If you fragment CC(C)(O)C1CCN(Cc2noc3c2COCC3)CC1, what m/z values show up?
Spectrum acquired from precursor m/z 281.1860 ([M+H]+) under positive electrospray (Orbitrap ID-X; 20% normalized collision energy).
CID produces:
#Product m/z	RelativeIntensity	assignment
281.186	999	C15H25N2O3+
263.175	568	C15H23N2O2+
156.138	122	C9H18NO+
138.128	115	C9H16N+
167.081	84	C8H11N2O2+
44.049	41	C2H6N+
